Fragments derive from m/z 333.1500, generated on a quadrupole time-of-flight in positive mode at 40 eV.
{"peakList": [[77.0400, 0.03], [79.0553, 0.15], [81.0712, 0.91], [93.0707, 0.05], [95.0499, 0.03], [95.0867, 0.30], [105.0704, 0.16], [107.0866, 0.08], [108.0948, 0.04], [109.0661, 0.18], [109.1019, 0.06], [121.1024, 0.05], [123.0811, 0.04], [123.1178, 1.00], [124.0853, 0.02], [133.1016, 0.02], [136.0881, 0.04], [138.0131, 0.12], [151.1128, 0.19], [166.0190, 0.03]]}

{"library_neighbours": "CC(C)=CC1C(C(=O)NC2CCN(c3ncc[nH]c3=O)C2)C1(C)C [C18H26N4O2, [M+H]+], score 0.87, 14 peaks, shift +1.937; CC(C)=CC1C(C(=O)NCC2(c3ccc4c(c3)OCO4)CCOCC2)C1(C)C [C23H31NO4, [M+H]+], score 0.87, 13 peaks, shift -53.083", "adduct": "[M+H]+", "neutral_mass": "332.1419", "formula": "C15H20N6OS", "fragments": "123.1178 C9H15+, 95.0867 C7H11+, 81.0712 C6H9+", "smiles": "CC(C)=CC1C(C(=O)NCc2nc(-c3nn[nH]n3)cs2)C1(C)C"}
